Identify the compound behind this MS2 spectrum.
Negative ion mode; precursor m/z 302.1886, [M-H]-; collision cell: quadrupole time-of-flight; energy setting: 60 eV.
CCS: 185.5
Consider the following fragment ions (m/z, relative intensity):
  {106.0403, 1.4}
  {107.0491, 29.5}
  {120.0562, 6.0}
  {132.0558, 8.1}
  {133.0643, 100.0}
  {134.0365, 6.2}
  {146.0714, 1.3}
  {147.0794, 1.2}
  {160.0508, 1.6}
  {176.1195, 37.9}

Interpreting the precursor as [M-H]- gives M = 302.1886 + 1.0073, i.e. 303.1959 Da.
Mass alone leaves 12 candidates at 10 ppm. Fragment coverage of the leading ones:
C10H25N9S +1.7 ppm, 94%
C17H25N3O2 +4.0 ppm, 100%
C12H23F2N7 -8.0 ppm, 91%
C10H22FN9O +9.0 ppm, 92%
Highest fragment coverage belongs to C17H25N3O2, which deviates by +4.0 ppm and has RDBE 7.
Interpreting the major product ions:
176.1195 C10H14N3-, loss of C7H10O2
134.0365 C6H4N3O-, loss of C11H20O
132.0558 C7H6N3-, loss of C10H18O2
120.0562 C6H6N3-, loss of C11H18O2
107.0491 C7H7O-, loss of C10H17N3O
These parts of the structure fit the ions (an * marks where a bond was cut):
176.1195 *Nc1ccc(N2CCCCC2)nc1
Conclusion: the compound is CCC1OCCC1C(=O)Nc1ccc(N2CCCCC2)nc1, formula C17H25N3O2.
